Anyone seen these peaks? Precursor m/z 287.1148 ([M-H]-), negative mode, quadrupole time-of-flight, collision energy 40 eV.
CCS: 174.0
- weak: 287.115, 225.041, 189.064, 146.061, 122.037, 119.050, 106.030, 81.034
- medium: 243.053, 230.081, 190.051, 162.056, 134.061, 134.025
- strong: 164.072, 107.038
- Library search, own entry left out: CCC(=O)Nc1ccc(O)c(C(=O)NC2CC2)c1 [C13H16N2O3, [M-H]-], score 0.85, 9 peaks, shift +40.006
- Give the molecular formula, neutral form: C14H16N4O3
- Looking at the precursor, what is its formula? C14H15N4O3-
- Annotated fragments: 164.072 C9H10NO2-, 162.056 C9H8NO2-, 134.061 C8H8NO-
- Resolved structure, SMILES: CCC(=O)Nc1ccc(O)c(C(=O)Nc2ccn(C)n2)c1
